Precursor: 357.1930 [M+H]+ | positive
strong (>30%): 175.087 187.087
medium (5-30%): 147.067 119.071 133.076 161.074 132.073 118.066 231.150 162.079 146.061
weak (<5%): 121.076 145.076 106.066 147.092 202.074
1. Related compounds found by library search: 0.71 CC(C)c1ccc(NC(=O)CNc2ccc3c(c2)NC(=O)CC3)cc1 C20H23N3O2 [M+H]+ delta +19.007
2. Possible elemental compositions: C16H25FN4O4 (-0.7 ppm), C19H24N4O3 (+2.5 ppm), C15H28F3N2O2P (+4.7 ppm); 48 CHNOPSFCl formulas within 10 ppm
3. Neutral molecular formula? C19H24N4O3
4. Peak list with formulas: 187.087 C11H11N2O+, 175.087 C10H11N2O+, 133.076 C8H9N2+
5. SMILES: CCCCC(Nc1ccc2c(c1)NC(=O)CC2)C(=O)Nc1cc(C)on1
6. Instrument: Bruker timsTOF Pro 2
7. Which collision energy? 60 eV
8. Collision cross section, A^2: 193.8
